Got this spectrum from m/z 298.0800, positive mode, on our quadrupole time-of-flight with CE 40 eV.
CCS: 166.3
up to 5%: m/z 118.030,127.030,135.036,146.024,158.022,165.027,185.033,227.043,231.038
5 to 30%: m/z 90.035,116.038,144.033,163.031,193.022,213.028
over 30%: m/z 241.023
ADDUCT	[M+H]+
FORMULA	C13H10F3N3O2
SMILES	O=C(c1ccc(-c2noc(C(F)(F)F)n2)cc1)N1CCC1
